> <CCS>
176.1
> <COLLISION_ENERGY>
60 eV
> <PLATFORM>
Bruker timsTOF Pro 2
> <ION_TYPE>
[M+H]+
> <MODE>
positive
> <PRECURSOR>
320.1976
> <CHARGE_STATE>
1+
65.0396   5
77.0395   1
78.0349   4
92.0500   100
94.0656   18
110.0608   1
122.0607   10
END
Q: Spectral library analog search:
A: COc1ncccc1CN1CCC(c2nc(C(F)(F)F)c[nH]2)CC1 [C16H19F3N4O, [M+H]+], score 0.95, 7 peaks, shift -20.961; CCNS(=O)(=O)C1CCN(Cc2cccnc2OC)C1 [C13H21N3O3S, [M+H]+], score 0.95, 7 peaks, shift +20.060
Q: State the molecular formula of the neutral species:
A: C17H25N3O3
Q: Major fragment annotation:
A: 122.0607 C7H8NO+, 94.0656 C6H8N+, 92.0500 C6H6N+, 78.0349 C5H4N+, 65.0396 C5H5+
Q: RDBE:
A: 7
Q: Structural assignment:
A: COc1ncccc1CN1CCC(C2OCCC2C(N)=O)CC1
